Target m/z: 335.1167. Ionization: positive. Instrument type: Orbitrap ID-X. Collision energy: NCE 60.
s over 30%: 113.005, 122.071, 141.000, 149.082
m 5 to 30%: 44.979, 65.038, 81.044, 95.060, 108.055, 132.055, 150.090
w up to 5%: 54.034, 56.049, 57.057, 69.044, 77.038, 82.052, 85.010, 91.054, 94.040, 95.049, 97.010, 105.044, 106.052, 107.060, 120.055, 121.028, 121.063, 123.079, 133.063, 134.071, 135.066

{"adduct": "[M+H]+", "neutral_mass": "334.1100", "precursor_ion": "C15H19N4O3S+", "fragments": "150.090 C7H10N4+; 149.082 C7H9N4+; 141.000 C6H5O2S+; 132.055 C7H6N3+; 122.071 C6H8N3+; 113.005 C5H5OS+; 108.055 C5H6N3+; 65.038 C5H5+", "formula": "C15H18N4O3S", "rdbe": "9", "groups": "sulfonamide; benzene ring; imidazole; pyrazole", "smiles": "c1(S(=O)(=O)NCCn2ccn3nccc23)ccccc1OCC"}
